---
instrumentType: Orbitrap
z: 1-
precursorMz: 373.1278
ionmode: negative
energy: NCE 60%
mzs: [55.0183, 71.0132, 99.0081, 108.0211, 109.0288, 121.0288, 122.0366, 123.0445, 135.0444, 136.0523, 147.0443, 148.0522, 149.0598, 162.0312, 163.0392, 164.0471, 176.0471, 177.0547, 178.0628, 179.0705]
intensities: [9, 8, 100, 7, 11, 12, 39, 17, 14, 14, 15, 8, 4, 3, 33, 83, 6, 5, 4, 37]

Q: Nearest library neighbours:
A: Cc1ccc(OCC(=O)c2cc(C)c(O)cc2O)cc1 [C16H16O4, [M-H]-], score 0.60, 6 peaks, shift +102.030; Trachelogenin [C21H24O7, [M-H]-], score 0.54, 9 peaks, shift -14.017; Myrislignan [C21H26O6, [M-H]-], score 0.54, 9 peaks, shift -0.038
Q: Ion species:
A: [M-H]-
Q: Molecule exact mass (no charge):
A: 374.1366
Q: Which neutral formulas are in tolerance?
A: C16H30Cl2FO2P (+1.7 ppm), C12H26N2O9S (-2.2 ppm), C20H22O7 (-3.9 ppm); 52 CHNOPSFCl formulas within 5 ppm
Q: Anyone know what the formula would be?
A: C20H22O7
Q: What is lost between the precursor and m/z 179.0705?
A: C10H10O4
Q: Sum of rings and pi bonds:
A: 10
Q: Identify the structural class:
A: Lignans, neolignans and related compounds > Furanoid lignans > Tetrahydrofuran lignans
Q: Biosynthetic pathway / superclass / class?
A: Shikimates and Phenylpropanoids; Lignans; Dibenzylbutyrolactone lignans
Q: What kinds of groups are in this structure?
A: lactone; phenol; alcohol; methoxy; benzene ring
Q: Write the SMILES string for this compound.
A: COc1cc(CC2COC(=O)C2(O)Cc2ccc(O)c(OC)c2)ccc1O
Q: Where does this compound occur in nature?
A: Wikstroemia indica, Trachelospermum axillare, Bupleurum salicifolium, Trachelospermum asiaticum, among others
